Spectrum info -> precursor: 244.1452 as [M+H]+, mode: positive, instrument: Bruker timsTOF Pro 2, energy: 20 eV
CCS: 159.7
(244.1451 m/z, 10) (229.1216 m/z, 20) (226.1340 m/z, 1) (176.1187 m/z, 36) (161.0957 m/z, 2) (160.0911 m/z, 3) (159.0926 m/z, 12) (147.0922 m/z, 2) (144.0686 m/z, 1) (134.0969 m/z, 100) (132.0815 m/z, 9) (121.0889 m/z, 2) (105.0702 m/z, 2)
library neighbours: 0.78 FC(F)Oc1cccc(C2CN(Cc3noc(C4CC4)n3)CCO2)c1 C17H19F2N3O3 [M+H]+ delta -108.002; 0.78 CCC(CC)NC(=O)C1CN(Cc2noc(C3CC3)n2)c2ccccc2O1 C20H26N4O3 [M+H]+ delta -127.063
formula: C14H17N3O
fragments: 229.1216 C13H15N3O+, 176.1187 C10H14N3+, 134.0969 C9H12N+, 132.0815 C9H10N+
smiles: Cc1cccc(C)c1NCc1noc(C2CC2)n1
